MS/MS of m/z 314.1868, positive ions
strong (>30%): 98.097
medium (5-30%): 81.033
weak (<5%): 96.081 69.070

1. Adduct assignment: [M+H]+
2. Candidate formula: C18H23N3O2
3. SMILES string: c1ccncc1CN(Cc1ccco1)C(=O)CN1CCC(C)C1
4. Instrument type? Bruker timsTOF Pro 2
5. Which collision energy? 40 eV
6. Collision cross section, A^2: 177.5
